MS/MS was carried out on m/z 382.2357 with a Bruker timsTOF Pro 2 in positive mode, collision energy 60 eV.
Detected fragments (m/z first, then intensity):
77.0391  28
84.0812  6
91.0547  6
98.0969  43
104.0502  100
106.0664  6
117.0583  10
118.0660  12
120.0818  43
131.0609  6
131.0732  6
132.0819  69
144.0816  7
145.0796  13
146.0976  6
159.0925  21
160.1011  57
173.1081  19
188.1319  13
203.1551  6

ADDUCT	[M+H]+
FRAGMENTS	160.1011 C10H12N2+, 132.0819 C9H10N+, 104.0502 C7H6N+
DIAGNOSTIC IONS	77.0391 = phenyl
FORMULA	C20H27N7O
GROUPS	methoxy; tertiary amine; aniline nitrogen; benzene ring; piperazine; pyrimidine
SMILES	c1cccc(N2CCN(CC(C)Nc3cc(COC)nc4ncnn34)CC2)c1
